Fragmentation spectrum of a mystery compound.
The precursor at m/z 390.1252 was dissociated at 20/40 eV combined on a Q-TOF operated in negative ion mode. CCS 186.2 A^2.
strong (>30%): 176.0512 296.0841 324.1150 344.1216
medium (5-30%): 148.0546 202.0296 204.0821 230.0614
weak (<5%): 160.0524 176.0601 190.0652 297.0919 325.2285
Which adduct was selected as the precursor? [M+HCOO]-
Which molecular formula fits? C18H17F2N3O2
Putative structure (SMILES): O=C(CNC(=O)C1(c2ccc(F)cc2F)CCC1)Nc1cccnc1
